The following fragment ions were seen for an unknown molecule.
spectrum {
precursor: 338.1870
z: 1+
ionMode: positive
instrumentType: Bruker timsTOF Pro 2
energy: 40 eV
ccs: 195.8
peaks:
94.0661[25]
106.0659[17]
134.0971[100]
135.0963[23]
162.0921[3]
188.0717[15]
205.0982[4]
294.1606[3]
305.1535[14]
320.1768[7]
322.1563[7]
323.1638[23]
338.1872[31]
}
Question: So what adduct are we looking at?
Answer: [M+H]+
Question: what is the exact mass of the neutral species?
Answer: 337.1790
Question: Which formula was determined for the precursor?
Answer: C20H24N3O2+
Question: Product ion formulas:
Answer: 323.1638 C19H21N3O2+; 322.1563 C19H20N3O2+; 320.1768 C20H22N3O+; 305.1535 C19H19N3O+; 205.0982 C11H13N2O2+; 188.0717 C11H10NO2+; 134.0971 C9H12N+; 94.0661 C6H8N+
Question: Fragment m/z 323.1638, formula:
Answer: C19H21N3O2+
Question: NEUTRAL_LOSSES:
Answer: CH3 (a methyl radical) to 323.1638; H2O (water) to 320.1768
Question: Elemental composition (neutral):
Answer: C20H23N3O2
Question: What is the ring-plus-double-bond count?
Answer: 11
Question: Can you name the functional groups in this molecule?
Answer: amide, lactam, benzene ring, pyridine
Question: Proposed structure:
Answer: Cc1ccc(C(C)(C)NC(=O)c2ccc3c(c2)C(C)(C)C(=O)N3)cn1
